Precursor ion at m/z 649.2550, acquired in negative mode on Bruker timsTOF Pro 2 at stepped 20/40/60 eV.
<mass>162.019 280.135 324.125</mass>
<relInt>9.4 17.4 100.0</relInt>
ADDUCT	[2M-H]-
FORMULA	C19H19NO4
FRAGMENTS	324.125 C19H18NO4-; 280.135 C18H18NO2-; 162.019 C8H4NO3-
SMILES	O=C(O)c1cccc(NC(=O)C2(c3ccccc3)CCOCC2)c1
NAME	3-(4-phenyloxane-4-amido)benzoic acid
